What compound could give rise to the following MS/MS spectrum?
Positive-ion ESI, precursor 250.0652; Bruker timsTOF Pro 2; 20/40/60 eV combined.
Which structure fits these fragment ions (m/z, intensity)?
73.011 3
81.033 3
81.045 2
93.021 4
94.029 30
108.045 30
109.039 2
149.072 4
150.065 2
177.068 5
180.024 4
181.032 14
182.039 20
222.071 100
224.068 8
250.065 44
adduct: [M+H-NH3]+
formula: C11H14N4O2S
smiles: o1cccc1-c1nnc(SC(CC)C(N)=O)n1C
